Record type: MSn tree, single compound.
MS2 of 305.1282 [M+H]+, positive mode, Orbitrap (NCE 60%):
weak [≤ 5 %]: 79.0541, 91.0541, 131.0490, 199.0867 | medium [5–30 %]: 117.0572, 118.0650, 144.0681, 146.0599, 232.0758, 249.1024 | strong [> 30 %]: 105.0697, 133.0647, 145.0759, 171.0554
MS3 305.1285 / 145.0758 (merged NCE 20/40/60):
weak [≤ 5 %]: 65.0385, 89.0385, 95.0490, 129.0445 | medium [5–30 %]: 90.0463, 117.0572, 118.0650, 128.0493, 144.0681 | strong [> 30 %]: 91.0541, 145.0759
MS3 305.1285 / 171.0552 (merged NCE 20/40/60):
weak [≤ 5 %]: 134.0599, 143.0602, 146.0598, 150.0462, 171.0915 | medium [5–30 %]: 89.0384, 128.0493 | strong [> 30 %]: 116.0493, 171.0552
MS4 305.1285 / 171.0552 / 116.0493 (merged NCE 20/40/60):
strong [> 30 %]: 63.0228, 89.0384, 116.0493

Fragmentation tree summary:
C19H17N2O2+, minus C10H8O2 gives C9H9N2+
C19H17N2O2+, minus C9H10O gives C10H7N2O+, minus C2HNO gives C8H6N+
Q: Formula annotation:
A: C19H16N2O2
Q: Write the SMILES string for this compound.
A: O=C(Nc1cnc2ccccc2c1)C1CCOc2ccccc21
